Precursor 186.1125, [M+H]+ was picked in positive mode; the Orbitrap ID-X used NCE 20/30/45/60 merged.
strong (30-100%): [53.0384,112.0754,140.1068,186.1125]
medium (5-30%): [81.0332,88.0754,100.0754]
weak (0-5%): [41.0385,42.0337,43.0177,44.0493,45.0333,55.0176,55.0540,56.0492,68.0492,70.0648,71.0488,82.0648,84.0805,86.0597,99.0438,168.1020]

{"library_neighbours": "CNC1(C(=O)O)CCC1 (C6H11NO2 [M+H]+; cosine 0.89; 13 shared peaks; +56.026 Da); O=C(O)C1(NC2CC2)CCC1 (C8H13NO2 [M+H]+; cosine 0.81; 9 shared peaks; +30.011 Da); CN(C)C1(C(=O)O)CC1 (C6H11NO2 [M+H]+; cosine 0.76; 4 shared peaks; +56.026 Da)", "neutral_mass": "185.1052", "candidate_formulas": "C9H15NO3 (+0.2 ppm)", "formula": "C9H15NO3", "precursor_ion": "C9H16NO3+", "fragments": "140.1068 C8H14NO+, 112.0754 C6H10NO+, 100.0754 C5H10NO+, 88.0754 C4H10NO+, 81.0332 C5H5O+, 70.0648 C4H8N+, 53.0384 C4H5+, 43.0177 C2H3O+", "rdbe": "3", "class": "Organic acids and derivatives > Carboxylic acids and derivatives", "groups": "carboxylic acid, tertiary amine, morpholine", "smiles": "O=C(O)C1(N2CCOCC2)CCC1"}
